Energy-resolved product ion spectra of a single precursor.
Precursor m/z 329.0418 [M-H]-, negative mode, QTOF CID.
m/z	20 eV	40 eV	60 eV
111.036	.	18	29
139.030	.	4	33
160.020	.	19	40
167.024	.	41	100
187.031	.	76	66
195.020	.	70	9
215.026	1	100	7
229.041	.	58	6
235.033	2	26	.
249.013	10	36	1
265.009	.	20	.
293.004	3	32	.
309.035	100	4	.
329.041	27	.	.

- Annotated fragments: 309.035 C13H10FN2O4S-; 293.004 C12H6FN2O4S-; 265.009 C11H6FN2O3S-; 249.013 C11H6FN2O2S-; 111.036 C5H4FN2-
- Formula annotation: C13H12F2N2O4S
- Give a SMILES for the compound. COc1cc(F)c(S(=O)(=O)Nc2ccc(F)cn2)cc1OC
